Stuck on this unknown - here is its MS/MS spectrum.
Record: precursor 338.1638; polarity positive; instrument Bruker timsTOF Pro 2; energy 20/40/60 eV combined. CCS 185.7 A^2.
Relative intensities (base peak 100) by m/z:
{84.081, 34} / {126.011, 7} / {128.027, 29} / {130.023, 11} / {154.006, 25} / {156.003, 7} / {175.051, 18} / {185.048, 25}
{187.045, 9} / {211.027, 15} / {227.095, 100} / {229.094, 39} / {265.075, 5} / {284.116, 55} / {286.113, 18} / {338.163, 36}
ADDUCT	[M+H]+
NEUTRAL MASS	337.1557
PRECURSOR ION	C17H25ClN3O2+
FRAGMENTS	284.116 C13H19ClN3O2+, 227.095 C11H16ClN2O+, 185.048 C8H10ClN2O+, 128.027 C6H7ClN+, 84.081 C5H10N+
FORMULA	C17H24ClN3O2
SMILES	CC(C)N(C)C(=O)c1ccc(Cl)c(NC(=O)CNCC2CC2)c1
